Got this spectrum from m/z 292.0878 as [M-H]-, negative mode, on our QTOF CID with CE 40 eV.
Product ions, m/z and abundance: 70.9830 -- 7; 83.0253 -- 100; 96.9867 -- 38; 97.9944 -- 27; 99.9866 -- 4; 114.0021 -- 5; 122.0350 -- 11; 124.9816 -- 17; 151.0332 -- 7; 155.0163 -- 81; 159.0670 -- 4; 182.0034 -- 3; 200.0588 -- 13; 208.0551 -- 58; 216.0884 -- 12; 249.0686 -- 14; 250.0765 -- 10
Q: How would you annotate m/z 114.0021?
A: C4H4NOS-
Q: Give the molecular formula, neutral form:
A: C12H15N5O2S
Q: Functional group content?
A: amide, pyrazole, thiazole
Q: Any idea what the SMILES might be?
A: CC(=O)Nc1nc(C(=O)N(C)Cc2cnn(C)c2)cs1
